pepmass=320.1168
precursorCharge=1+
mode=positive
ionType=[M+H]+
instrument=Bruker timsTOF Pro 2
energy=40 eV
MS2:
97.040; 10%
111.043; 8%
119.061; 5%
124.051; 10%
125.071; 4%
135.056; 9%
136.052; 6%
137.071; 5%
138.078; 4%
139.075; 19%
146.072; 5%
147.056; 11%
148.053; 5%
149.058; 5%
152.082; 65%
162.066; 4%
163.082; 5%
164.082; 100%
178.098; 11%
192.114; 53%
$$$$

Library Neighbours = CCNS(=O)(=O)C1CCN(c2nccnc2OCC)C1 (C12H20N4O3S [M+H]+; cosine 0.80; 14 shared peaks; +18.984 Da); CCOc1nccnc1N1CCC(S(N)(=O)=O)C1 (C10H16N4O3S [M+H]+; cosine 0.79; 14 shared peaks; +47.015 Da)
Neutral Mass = 319.1088
Candidate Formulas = C7H20ClFN7O2P (+2.1 ppm), C16H18ClN3O2 (+2.4 ppm), C10H18F4N3O2P (+7.0 ppm); 54 CHNOPSFCl formulas within 10 ppm
Formula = C16H18ClN3O2
Rdbe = 9
Smiles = c1cn(CC)c(=O)c(N2CCC(Oc3ccccc3Cl)C2)n1
